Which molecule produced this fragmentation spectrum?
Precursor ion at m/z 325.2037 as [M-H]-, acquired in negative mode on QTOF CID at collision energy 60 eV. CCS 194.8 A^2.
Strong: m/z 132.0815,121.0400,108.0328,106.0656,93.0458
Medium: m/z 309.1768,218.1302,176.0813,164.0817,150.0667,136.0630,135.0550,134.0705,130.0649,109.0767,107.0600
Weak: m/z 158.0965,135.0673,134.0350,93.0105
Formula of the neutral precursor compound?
C19H26N4O
Write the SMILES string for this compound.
Cc1cccc(NC2CCN(C(=O)c3cn[nH]c3C(C)C)CC2)c1
What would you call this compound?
N-(3-methylphenyl)-1-[5-(propan-2-yl)-1H-pyrazole-4-carbonyl]piperidin-4-amine
